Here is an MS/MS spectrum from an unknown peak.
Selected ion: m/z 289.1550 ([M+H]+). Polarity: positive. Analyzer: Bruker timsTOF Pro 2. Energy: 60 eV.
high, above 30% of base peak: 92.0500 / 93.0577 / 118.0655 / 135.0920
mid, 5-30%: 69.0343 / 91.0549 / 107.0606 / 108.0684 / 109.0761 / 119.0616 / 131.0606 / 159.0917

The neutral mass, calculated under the [M+H]+ assumption, is 289.1550 - 1.0073 = 288.1477 Da.
Against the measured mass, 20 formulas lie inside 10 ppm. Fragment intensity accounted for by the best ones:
C16H20N2O3 +1.1 ppm, 100%
C9H17FN8O2 +6.5 ppm, 97%
C14H17FN6 -7.5 ppm, 95%
Looks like C16H20N2O3 is the answer: fragments fit, +1.1 ppm, RDBE 8.
Taking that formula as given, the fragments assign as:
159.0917 C10H11N2+, loss of C6H10O3
135.0920 C8H11N2+, loss of C8H10O3
119.0616 C7H7N2+, loss of C9H14O3
118.0655 C8H8N+, loss of C8H13NO3
108.0684 C6H8N2+, loss of C10H13O3
107.0606 C6H7N2+, loss of C10H14O3
93.0577 C6H7N+, loss of C10H14NO3
92.0500 C6H6N+, loss of C10H15NO3
69.0343 C4H5O+, loss of C12H16N2O2
Fragment-to-structure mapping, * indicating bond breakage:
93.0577 *Nc1ccccc1*
92.0500 *Nc1ccccc1*
69.0343 *C(=O)CC(*)C
Record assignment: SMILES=c12ccccc1NC(=O)CC(C)N2C(=O)C1CCCOC1; formula=C16H20N2O3
